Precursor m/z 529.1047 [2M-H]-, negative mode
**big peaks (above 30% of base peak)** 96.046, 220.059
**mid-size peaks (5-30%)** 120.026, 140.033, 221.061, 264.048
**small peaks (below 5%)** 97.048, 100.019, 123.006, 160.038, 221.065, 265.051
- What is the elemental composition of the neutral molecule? C10H10F3NO4
- Annotated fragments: 220.059 C9H9F3NO2-, 140.033 C4H5F3NO-, 96.046 C5H6NO-
- What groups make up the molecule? carboxylic acid, amide, furan, trifluoromethyl
- Top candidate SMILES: O=C(CCC(F)(F)F)NCc1ccc(C(=O)O)o1
- MS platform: Bruker timsTOF Pro 2
- Which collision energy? 40 eV
- Collision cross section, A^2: 210.9
